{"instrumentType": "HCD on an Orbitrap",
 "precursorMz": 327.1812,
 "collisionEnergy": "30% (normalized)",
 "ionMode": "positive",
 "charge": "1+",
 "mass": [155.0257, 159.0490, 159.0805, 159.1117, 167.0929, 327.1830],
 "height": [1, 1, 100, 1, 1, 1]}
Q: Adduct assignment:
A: [M+H]+
Q: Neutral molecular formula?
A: C18H22N4O2
Q: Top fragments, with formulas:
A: 159.0805 C11H11O+
Q: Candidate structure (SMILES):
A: O=C(c1ccc2c(c1)CCCC2)N1CCCCC1c1nc(=O)[nH][nH]1
